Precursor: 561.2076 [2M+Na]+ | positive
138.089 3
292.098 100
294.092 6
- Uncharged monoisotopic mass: 269.1086
- Write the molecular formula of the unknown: C13H19NO3S
- Assigned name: 3-(3,3-dimethylbutanamido)-3-(thiophen-2-yl)propanoic acid
- Inferred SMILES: CC(C)(C)CC(=O)NC(CC(=O)O)c1cccs1
- MS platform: Bruker timsTOF Pro 2
- CE: stepped 20/40/60 eV
- CCS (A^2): 234.5
